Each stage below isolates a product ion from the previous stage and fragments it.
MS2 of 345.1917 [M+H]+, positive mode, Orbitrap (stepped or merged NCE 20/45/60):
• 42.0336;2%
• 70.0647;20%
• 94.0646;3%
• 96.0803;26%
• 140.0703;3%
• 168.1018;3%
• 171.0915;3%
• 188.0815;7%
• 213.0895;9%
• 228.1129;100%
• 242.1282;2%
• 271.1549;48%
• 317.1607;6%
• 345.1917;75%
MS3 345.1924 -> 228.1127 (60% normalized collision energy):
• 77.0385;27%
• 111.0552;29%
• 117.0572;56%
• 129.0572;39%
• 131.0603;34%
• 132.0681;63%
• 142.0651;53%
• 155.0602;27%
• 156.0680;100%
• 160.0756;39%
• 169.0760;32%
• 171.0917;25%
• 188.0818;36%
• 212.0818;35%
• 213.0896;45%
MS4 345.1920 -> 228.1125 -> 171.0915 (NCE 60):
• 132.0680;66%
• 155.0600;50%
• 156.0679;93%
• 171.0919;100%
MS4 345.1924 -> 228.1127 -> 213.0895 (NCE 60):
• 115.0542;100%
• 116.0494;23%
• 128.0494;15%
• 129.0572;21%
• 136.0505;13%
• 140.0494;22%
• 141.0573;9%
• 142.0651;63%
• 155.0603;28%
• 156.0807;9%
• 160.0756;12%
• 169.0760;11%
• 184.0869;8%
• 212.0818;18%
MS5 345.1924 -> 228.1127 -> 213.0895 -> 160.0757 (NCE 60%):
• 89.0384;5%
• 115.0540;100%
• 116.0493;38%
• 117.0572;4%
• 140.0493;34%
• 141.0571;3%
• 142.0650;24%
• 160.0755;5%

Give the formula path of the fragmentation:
C18H25N4O3+ -(C5H11NO2)-> C13H14N3O+ -(C2H3NO)-> C11H11N2+
C18H25N4O3+ -(C5H11NO2)-> C13H14N3O+ -(CH3)-> C12H11N3O+
Question: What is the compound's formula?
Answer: C18H24N4O3
Question: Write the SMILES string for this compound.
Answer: c1(-n2c(C3CCN(CC(=O)OCC)CC3)nn(C)c2=O)ccccc1
